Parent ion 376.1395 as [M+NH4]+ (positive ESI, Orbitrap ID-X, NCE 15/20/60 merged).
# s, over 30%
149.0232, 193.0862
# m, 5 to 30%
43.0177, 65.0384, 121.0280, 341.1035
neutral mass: 358.1053
precursor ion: C19H22NO7+
fragments: 341.1035 C19H17O6+, 193.0862 C11H13O3+, 149.0232 C8H5O3+, 121.0280 C7H5O2+, 65.0384 C5H5+, 43.0177 C2H3O+
formula: C19H18O7
rdbe: 11
class: Organooxygen compounds / Carbonyl compounds
groups: ester, ketone, alcohol, benzene ring
smiles: CC(=O)c1cc(C(O)C(C)O)ccc1OC(=O)c1ccc2c(c1)OCO2
